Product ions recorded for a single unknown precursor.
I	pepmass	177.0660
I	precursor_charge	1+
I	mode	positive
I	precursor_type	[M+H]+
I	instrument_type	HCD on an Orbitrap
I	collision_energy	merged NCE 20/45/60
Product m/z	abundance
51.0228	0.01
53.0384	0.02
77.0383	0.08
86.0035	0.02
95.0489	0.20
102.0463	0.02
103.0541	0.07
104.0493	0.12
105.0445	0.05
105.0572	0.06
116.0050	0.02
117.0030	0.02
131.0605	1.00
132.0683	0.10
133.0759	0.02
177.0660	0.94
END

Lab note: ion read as [M+H]+, so M = 177.0660 - 1.0073 = 176.0587 Da.
Within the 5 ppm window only C9H8N2O2 is returned (error +0.8 ppm, RDBE 7).
MS2 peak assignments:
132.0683 C8H8N2+, loss of CHO2
131.0605 C8H7N2+, loss of formic acid (or H2O + CO) (CH2O2)
77.0383 C6H5+, loss of C3H4N2O2; phenyl
Record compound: 2-(1H-indazol-6-yl)acetic acid [C9H8N2O2] O=C(O)Cc1ccc2cn[nH]c2c1
